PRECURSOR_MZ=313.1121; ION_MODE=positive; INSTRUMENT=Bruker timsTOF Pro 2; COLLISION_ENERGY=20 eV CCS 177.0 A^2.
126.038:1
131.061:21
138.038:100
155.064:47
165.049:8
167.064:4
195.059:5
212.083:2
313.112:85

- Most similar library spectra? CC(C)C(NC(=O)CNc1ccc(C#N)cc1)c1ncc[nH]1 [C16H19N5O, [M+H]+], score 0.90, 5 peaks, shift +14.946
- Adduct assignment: [M+H]+
- What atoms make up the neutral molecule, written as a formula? C16H16N4OS
- Can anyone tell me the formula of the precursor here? C16H17N4OS+
- Assign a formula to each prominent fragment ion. 155.064 C7H11N2S+, 138.038 C7H8NS+, 131.061 C8H7N2+
- The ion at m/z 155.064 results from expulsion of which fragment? C9H6N2O
- Please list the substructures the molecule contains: amide, aniline nitrogen, nitrile, benzene ring, thiazole
- SMILES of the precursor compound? N#Cc1ccc(NCC(=O)NCc2csc(C3CC3)n2)cc1
- Library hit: 2-[(4-cyanophenyl)amino]-N-[(2-cyclopropyl-1,3-thiazol-4-yl)methyl]acetamide
